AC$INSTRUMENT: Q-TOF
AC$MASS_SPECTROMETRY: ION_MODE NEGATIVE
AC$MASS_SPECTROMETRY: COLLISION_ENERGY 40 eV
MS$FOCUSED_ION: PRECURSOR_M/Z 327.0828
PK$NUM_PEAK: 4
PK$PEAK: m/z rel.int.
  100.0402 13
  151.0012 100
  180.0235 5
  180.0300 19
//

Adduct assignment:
[M+HCOO]-
Formula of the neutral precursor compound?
C13H15FN2O2S
Structural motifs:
alcohol, urea, benzene ring, thiophene, aryl fluoride
Q: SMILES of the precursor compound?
CC(O)CNC(=O)NCc1cc2cc(F)ccc2s1
